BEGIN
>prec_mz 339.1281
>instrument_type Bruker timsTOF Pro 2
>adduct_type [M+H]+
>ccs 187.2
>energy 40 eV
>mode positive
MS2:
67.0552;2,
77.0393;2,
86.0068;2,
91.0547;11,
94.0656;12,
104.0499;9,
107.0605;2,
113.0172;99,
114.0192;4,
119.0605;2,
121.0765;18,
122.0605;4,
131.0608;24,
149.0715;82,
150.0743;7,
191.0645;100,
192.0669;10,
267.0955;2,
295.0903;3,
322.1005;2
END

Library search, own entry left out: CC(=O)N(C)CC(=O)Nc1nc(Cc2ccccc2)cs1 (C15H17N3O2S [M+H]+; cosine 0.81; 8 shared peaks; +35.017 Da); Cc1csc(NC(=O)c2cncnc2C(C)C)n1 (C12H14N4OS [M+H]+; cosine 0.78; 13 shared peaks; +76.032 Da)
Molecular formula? C18H18N4OS
Main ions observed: 191.0645 C10H11N2S+; 149.0715 C8H9N2O+; 131.0608 C8H7N2+; 121.0765 C7H9N2+; 113.0172 C4H5N2S+
Anyone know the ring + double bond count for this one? 12
Write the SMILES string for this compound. CC(C)c1ncncc1C(=O)Nc1nc(Cc2ccccc2)cs1
Compound: N-(4-benzyl-1,3-thiazol-2-yl)-4-(propan-2-yl)pyrimidine-5-carboxamide
